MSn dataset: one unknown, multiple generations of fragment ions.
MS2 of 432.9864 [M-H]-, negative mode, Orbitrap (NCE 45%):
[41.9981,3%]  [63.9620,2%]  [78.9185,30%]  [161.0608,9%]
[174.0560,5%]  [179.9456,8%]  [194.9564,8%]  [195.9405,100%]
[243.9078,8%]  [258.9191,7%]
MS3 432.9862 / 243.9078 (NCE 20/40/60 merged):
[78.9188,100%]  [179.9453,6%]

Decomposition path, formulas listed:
C18H14BrN2O4S-, minus C11H11NO2 gives C7H3BrNO2S-
1. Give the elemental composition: C18H15BrN2O4S
2. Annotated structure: c1(C2(C(=O)NS(=O)(=O)c3cc(Br)cc(C#N)c3)CC2)cccc(OC)c1
